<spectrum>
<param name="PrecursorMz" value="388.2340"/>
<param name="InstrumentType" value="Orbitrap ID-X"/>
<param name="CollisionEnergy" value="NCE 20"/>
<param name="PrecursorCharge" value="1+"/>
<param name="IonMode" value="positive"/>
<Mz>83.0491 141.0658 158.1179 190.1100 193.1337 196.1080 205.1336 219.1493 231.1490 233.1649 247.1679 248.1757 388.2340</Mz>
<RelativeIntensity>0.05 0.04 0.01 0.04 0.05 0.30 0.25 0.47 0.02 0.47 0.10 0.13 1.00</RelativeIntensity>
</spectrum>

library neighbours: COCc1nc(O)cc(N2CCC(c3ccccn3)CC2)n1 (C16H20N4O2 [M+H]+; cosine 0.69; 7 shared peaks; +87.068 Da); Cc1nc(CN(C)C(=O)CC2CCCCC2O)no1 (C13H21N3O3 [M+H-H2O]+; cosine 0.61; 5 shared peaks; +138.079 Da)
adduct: [M+H]+
neutral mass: 387.2270
formula: C20H29N5O3
fragments: 248.1757 C14H22N3O+; 233.1649 C14H21N2O+; 219.1493 C13H19N2O+; 205.1336 C12H17N2O+; 196.1080 C9H14N3O2+
class: Piperazines
smiles: COc1ccccc1N1CCN(CCCNc2cc(=O)n(C)c(=O)n2C)CC1
name: urapidil
